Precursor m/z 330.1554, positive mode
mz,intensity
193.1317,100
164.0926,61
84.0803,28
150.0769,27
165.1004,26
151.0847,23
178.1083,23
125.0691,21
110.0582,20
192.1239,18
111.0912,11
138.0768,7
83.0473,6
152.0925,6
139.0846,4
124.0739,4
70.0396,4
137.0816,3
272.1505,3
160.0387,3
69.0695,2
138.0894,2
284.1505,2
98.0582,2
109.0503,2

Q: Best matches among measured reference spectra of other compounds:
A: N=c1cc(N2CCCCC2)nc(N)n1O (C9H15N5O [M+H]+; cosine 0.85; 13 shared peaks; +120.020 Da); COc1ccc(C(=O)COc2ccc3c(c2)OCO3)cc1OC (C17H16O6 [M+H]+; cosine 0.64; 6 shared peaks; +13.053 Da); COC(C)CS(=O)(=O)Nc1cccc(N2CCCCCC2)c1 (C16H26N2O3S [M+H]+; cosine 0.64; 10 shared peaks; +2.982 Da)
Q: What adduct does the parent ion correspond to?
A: [M+H]+
Q: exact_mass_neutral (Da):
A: 329.1488
Q: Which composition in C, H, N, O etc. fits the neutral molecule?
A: C16H19N5O3
Q: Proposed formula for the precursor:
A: C16H20N5O3+
Q: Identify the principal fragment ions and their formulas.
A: 193.1317 C9H15N5+, 165.1004 C7H11N5+, 164.0926 C7H10N5+, 150.0769 C6H8N5+, 84.0803 C5H10N+
Q: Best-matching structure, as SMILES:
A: Nc1nc(COc2ccc3c(c2)OCO3)nc(N2CCCCC2)n1
Q: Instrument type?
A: Orbitrap ID-X
Q: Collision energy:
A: NCE 60
